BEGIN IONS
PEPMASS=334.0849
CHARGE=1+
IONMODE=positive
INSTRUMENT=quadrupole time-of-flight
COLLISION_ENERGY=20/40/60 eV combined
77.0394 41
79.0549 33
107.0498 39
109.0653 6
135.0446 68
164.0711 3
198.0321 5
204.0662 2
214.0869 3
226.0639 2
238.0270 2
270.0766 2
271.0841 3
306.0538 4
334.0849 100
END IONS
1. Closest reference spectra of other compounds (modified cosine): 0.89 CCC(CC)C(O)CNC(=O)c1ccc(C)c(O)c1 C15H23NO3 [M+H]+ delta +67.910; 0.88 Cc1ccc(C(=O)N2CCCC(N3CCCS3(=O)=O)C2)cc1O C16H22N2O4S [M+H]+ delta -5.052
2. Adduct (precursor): [M+H]+
3. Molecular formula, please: C17H16ClNO4
4. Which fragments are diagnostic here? 77.0394 = phenyl
5. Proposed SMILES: O=C(Nc1cc2c(cc1Cl)OCCCO2)c1ccoc1C1CC1
